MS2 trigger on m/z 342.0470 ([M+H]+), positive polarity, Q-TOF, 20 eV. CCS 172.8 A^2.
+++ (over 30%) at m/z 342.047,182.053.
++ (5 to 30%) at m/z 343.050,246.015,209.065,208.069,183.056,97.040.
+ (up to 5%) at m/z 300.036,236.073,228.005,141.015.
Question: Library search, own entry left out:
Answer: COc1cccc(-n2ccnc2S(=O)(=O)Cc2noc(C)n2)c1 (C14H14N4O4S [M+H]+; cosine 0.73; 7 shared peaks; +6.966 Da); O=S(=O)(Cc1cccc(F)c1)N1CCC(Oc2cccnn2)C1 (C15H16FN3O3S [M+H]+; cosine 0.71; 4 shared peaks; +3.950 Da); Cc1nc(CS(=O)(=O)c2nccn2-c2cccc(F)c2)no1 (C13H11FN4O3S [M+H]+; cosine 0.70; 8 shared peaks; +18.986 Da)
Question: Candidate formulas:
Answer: C12H9F2N5O3S (+0.9 ppm), C11H11ClF3N3O4 (+2.1 ppm), C16H12N3O2PS (+2.8 ppm); 108 CHNOPSFCl formulas within 10 ppm
Question: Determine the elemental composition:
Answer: C12H9F2N5O3S
Question: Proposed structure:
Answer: Cc1nc(CS(=O)(=O)c2nc(-c3cc(F)cc(F)c3)n[nH]2)no1
